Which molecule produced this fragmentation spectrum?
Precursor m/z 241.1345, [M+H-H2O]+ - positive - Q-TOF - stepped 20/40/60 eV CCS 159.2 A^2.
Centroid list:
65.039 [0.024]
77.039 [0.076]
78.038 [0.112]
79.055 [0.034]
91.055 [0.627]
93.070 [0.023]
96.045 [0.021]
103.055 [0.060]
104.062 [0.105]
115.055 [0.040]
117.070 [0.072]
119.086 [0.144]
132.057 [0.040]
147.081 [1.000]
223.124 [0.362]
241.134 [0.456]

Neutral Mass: 258.1368
Precursor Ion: C15H17N2O+
Fragments: 223.124 C15H15N2+; 147.081 C10H11O+; 119.086 C9H11+; 104.062 C8H8+; 91.055 C7H7+
Neutral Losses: H2O (water) to 223.124
Diagnostic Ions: 91.055 = benzyl/tropylium, 77.039 = phenyl
Formula: C15H18N2O2
Rdbe: 8
Groups: amide; benzene ring
Smiles: Cc1noc(C)c1NC(=O)CCCc1ccccc1
